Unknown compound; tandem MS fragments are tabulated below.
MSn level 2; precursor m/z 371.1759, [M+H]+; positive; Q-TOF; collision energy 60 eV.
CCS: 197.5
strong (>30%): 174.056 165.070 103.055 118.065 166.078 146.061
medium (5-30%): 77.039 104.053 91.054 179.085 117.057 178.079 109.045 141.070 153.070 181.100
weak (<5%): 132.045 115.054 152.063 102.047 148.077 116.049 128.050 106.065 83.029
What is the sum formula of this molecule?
C24H22N2O2
Structural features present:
amide, lactam, benzene ring
Structure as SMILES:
O=C1CCc2cc(C(=O)NCC(c3ccccc3)c3ccccc3)ccc2N1
